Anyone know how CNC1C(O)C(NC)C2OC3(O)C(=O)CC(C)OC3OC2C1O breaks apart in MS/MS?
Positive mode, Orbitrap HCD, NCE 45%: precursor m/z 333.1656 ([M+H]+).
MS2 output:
strong (>30%): 98.060
medium (5-30%): 44.049 70.065 72.044 74.060 94.065 99.044 100.075 112.075 116.070 122.060 140.070
